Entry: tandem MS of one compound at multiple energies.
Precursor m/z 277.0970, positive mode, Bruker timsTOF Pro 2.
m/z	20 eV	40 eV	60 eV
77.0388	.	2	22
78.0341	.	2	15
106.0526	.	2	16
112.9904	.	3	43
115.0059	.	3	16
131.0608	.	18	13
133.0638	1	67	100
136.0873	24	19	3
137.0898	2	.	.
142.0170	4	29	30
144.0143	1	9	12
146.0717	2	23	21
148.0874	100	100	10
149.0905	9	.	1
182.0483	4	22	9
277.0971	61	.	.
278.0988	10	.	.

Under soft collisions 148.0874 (C8H10N3+) leads; under hard collisions 133.0638 (C7H7N3+) leads.
{"adduct": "[M+H]+", "formula": "C12H13ClN6", "smiles": "Nc1ccc(C2CCCN2c2ncc(Cl)cn2)nn1"}
